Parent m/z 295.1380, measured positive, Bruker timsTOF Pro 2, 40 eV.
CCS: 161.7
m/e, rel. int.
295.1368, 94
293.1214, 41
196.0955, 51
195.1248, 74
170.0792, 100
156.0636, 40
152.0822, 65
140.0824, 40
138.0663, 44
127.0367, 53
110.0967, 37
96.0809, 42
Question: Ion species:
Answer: [M+H]+
Question: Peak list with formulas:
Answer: 170.0792 C6H11F3NO+; 152.0822 C7H10N3O+; 127.0367 C4H6F3O+
Question: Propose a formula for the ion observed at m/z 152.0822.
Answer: C7H10N3O+
Question: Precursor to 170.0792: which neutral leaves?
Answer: C5H7N3O
Question: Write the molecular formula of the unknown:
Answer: C11H17F3N4O2
Question: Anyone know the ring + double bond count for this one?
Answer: 4
Question: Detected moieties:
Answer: tertiary amine, piperidine, trifluoromethyl
Question: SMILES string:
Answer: O=c1nc(C2CCCN(CCOCC(F)(F)F)C2)[nH][nH]1
